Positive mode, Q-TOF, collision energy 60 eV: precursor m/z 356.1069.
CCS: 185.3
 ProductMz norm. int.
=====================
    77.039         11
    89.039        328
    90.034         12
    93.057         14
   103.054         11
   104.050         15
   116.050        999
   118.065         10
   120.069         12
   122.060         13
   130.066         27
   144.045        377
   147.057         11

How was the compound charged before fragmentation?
[M+H]+
Neutral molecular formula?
C18H17N3O3S
What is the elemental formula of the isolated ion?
C18H18N3O3S+
Structure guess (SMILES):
Cc1cc(C#N)ccc1C(=O)Nc1cccc(N2CCCS2(=O)=O)c1
Proper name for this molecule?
4-cyano-N-[3-(1,1-dioxo-1lambda6,2-thiazolidin-2-yl)phenyl]-2-methylbenzamide
